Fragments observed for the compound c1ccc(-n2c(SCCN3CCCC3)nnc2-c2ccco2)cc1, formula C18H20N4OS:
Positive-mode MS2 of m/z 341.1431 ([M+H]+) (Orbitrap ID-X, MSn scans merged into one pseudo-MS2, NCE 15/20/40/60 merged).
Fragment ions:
mz,intensity
44.049,2
55.054,9
56.049,31
69.070,2
98.096,100
270.070,3
341.143,41
